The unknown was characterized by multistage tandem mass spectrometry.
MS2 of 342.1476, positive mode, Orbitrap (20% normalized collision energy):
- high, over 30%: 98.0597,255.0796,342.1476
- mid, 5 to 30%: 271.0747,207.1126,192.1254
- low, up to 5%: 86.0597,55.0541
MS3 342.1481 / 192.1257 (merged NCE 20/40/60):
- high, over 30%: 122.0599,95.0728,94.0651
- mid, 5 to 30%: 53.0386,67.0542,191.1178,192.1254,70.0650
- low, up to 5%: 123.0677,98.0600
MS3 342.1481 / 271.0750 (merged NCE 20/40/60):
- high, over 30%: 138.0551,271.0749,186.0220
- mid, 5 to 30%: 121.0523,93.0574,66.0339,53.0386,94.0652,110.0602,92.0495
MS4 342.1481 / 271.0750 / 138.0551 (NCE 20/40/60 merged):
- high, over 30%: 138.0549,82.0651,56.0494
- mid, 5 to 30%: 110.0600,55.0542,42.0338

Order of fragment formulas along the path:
C15H24N3O4S+, minus C4H8NO3S gives C11H16N2O+
C15H24N3O4S+, minus C4H9N gives C11H15N2O4S+
ADDUCT: [M+H]+
FORMULA: C15H23N3O4S
SMILES: Cc1c(S(=O)(=O)N2CCOCC2)cc(C(=O)N2CCCC2)n1C
NAME: 4-{[1,2-DIMETHYL-5-(PYRROLIDINE-1-CARBONYL)-1H-PYRROL-3-YL]SULFONYL}MORPHOLINE
